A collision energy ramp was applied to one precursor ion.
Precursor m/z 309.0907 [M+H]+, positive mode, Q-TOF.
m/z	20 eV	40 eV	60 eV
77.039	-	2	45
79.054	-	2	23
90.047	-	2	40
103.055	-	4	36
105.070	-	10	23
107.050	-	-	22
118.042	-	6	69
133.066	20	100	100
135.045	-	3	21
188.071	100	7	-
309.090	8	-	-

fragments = 188.071 C11H10NO2+, 107.050 C7H7O+, 90.047 C7H6+, 79.054 C6H7+, 77.039 C6H5+
formula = C14H16N2O4S
smiles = COc1cccc(-c2cnc(CN3CCCS3(=O)=O)o2)c1
